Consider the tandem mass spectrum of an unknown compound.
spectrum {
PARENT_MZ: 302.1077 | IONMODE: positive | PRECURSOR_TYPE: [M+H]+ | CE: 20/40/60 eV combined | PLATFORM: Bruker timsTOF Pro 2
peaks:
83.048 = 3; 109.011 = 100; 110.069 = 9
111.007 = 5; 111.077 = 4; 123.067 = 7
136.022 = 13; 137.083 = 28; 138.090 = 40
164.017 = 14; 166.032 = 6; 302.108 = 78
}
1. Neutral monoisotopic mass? 301.0997
2. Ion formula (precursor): C14H16N5OS+
3. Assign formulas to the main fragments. 166.032 C8H8NOS+; 164.017 C8H6NOS+; 137.083 C6H9N4+; 136.022 C7H6NS+; 123.067 C5H7N4+
4. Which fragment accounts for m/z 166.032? C8H8NOS+
5. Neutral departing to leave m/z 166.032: C6H8N4
6. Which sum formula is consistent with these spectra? C14H15N5OS
7. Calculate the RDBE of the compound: 10
8. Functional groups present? tertiary amine; thiophene
9. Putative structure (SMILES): Cc1nnc2n1CCN(Cc1coc(-c3cccs3)n1)C2
10. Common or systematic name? 4-({3-methyl-5H,6H,7H,8H-[1,2,4]triazolo[4,3-a]pyrazin-7-yl}methyl)-2-(thiophen-2-yl)-1,3-oxazole
